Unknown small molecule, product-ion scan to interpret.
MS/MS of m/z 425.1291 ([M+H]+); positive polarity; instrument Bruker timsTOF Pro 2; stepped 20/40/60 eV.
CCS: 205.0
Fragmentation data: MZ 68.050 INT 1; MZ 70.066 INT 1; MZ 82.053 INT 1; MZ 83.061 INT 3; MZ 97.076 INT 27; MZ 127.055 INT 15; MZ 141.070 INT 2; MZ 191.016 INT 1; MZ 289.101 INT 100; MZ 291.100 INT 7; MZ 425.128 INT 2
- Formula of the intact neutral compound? C21H20N4O4S
- What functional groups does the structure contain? tertiary amine; sulfonamide; benzene ring; piperazine; furan
- SMILES: O=S(=O)(c1ccc2ccccc2c1)N1CCN(Cc2nc(-c3ccco3)no2)CC1
